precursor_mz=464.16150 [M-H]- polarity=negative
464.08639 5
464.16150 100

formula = C28H23N3O4
precursor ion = C28H22N3O4-
instrument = Orbitrap ID-X
collision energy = NCE 20
